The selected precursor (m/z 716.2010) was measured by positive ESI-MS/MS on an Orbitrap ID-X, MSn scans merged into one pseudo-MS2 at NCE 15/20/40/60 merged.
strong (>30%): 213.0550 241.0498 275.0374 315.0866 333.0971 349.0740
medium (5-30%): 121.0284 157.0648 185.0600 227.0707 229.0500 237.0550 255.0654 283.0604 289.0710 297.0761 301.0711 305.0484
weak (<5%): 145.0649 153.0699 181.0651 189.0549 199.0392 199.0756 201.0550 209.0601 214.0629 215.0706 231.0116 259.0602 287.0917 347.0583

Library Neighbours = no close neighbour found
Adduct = [M+NH4]+
Formula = C34H34O14S
Precursor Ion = C34H38NO14S+
Class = Naphthopyrans / Naphthopyranones
Smiles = COC(=O)CC1CC2(SC34CC(CC(=O)OC)OC(C)C3(O)C(=O)c3c(O)cccc3C4=O)C(=O)c3cccc(O)c3C(=O)C2(O)C(C)O1
Name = (-)-BE-52440A
